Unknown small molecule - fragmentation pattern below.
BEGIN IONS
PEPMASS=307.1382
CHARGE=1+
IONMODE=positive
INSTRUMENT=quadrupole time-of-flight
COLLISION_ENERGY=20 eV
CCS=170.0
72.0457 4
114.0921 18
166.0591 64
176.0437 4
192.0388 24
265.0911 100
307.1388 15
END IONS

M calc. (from [M+H]+): 307.1382 - 1.0073 = 306.1309 Da
33 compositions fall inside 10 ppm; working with C12H17F3N4O2 (+1.8 ppm; RDBE 5).
Identify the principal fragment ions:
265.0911 C9H12F3N4O2+, loss of propene (C3H6)
192.0388 C6H5F3N3O+, loss of C6H13NO
176.0437 C6H5F3N3+, loss of C6H13NO2
166.0591 C5H7F3N3+, loss of C7H11NO2
114.0921 C6H12NO+, loss of C6H6F3N3O
72.0457 C3H6NO+, loss of C9H12F3N3O
Bond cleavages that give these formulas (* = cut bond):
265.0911 *N(CC)C(=O)C(=O)Nc1ccn(CC(F)(F)F)n1
192.0388 *C(=O)Nc1ccn(CC(F)(F)F)n1
166.0591 *Nc1ccn(CC(F)(F)F)n1
114.0921 *C(=O)N(CC)C(C)C
All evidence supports C12H17F3N4O2 with the connectivity CCN(C(=O)C(=O)Nc1ccn(CC(F)(F)F)n1)C(C)C.
